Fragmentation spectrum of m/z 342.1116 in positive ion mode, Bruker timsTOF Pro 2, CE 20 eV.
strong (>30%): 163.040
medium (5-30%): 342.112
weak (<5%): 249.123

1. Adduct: [M+H]+
2. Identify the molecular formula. C14H19N3O5S
3. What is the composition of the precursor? C14H20N3O5S+
4. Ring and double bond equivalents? 7
5. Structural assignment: CNS(=O)(=O)N1CCN(C(=O)c2cccc3c2OCCO3)CC1
